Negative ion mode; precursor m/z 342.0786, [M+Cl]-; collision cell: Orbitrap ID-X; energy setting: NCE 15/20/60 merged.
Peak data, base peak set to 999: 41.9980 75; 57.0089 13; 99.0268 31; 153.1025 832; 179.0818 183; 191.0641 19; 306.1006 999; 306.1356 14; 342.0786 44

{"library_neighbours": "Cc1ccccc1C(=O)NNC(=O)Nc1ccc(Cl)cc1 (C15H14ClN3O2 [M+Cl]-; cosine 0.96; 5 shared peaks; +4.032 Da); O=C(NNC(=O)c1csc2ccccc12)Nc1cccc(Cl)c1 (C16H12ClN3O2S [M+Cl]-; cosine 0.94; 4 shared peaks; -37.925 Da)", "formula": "C15H18ClN3O2", "smiles": "c1(Cl)ccc(NC(=O)NNC(=O)C2C3CCCCC32)cc1"}
